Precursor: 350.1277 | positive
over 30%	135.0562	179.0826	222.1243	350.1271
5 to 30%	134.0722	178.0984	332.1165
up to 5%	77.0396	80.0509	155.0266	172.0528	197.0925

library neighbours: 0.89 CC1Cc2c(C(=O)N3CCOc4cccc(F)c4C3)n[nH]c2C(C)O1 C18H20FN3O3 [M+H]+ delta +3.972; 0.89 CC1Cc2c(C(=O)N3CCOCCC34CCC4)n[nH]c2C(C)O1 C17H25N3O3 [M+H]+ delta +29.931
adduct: [M+H]+
neutral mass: 349.1193
candidate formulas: C11H24FNO8S (-0.7 ppm), C17H20ClN3O3 (+3.2 ppm), C13H21F5NO2P (-7.4 ppm), C21H20NO2P (-7.9 ppm), C18H23NO2S2 (+9.7 ppm); 82 CHNOPSFCl formulas within 10 ppm
formula: C17H20ClN3O3
fragments: 332.1165 C17H19ClN3O2+, 222.1243 C11H16N3O2+, 135.0562 C7H7N2O+, 134.0722 C7H8N3+, 77.0396 C6H5+
name: rac-(5R,7S)-N-[2-(2-chlorophenoxy)ethyl]-5,7-dimethyl-1H,4H,5H,7H-pyrano[3,4-c]pyrazole-3-carboxamide
smiles: c1ccc(OCCNC(=O)c2n[nH]c3c2CC(C)OC3C)c(Cl)c1
instrument: Bruker timsTOF Pro 2
collision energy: stepped 20/40/60 eV
ccs: 182.8
